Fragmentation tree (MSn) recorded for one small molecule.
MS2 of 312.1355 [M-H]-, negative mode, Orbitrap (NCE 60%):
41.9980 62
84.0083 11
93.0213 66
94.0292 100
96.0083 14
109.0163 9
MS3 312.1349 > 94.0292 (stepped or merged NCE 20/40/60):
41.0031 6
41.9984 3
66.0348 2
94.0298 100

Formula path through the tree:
C17H18N3O3- -(C12H14N2O2)-> C5H4NO-
- Which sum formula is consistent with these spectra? C17H19N3O3
- Propose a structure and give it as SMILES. n1ccc(C(=O)NCC(O)c2ccccn2)cc1OCC1CC1
